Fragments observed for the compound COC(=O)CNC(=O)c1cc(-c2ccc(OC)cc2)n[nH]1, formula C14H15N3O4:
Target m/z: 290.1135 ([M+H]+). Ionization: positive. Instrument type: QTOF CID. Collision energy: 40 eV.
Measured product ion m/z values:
91.055;6% = C7H7+
145.066;3%
146.060;100%
173.072;12% = C10H9N2O+
186.043;2% = C10H6N2O2+
201.066;83% = C11H9N2O2+
214.097;3% = C12H12N3O+
